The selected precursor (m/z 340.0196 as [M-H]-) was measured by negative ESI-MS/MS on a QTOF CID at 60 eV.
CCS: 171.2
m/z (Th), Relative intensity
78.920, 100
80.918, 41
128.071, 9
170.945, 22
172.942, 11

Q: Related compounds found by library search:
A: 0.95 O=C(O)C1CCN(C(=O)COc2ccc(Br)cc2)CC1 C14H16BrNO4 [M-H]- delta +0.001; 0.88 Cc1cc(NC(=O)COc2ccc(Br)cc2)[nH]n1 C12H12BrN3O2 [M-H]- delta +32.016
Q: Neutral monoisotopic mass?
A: 341.0263
Q: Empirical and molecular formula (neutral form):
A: C14H16BrNO4
Q: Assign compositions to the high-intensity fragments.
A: 170.945 C6H4BrO-, 128.071 C6H10NO2-, 78.920 Br-
Q: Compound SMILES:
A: O=C(O)C1CCCN(C(=O)COc2cccc(Br)c2)C1
